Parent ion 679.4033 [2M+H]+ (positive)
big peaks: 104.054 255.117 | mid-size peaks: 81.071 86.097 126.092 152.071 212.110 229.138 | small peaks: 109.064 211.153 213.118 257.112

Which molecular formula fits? C17H29N3O2S. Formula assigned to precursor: C34H59N6O4S2+. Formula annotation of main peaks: 229.138 C11H21N2OS+; 212.110 C11H18NOS+; 152.071 C8H10NO2+; 104.054 C4H10NS+; 86.097 C5H12N+. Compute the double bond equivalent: 5. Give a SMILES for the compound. O=C(NC1CCCC1)NC1CCC(C(=O)N2CCSCC2)CC1. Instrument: Bruker timsTOF Pro 2. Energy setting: 60 eV. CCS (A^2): 276.5.
